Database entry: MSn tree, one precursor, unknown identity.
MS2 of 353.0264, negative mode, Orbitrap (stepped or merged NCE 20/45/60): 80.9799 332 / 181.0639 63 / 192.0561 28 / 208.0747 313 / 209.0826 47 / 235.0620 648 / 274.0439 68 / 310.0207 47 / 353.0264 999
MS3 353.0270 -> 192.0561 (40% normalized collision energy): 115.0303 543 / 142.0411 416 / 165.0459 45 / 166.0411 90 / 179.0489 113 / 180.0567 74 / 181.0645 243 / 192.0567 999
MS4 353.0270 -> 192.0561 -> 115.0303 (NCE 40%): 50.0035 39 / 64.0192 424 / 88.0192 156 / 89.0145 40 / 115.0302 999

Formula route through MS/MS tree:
C17H10ClN4OS- -(C5H4ClNOS)-> C12H6N3-
adduct	[M-H]-
formula	C17H11ClN4OS
smiles	O=C(Nc1ccc(-c2nc3ccncc3[nH]2)cc1)c1csc(Cl)c1
